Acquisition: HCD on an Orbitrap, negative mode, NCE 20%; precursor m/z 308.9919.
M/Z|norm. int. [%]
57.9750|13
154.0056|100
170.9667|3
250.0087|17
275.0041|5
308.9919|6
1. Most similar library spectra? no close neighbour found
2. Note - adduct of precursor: [M-H]-
3. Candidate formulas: C12H13Cl2FO2S (-1.8 ppm), C10H7Cl2F3N4 (-2.6 ppm), C13H11ClN2OS2 (-3.1 ppm); 48 CHNOPSFCl formulas within 5 ppm
4. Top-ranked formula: C13H11ClN2OS2
5. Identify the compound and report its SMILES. O=C(NC(=S)NCc1cccs1)c1ccc(Cl)cc1
